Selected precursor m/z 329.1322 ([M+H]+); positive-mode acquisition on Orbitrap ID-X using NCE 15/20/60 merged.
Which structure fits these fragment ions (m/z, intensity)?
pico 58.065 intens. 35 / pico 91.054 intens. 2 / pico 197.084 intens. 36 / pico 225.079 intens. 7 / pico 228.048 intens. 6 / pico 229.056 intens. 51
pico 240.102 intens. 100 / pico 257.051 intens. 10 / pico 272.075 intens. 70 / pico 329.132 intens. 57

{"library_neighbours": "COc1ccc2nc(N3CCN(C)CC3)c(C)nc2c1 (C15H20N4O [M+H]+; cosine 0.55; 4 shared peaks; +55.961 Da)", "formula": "C18H20N2O2S", "fragments": "272.075 C15H14NO2S+; 240.102 C15H14NO2+; 229.056 C13H11NOS+", "rdbe": "10", "class": "Quinolines and derivatives / Benzoquinolines", "smiles": "S(CCCN)c1c2cc(OC)ccc2nc2ccc(OC)cc12"}
